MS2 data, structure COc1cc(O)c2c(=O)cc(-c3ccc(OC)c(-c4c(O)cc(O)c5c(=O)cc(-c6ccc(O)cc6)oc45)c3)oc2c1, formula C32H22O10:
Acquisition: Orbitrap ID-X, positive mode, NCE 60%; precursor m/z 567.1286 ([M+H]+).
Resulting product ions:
65.0383 4% (C5H5+) | 111.0438 4% | 121.0282 100% | 145.0284 3% (C9H5O2+) | 167.0339 18% | 281.0819 2% (C17H13O4+) | 283.0611 4% (C16H11O5+) | 311.0928 4% | 417.0628 3% | 431.0786 5% (C24H15O8+) | 535.1048 4% (C31H19O9+)
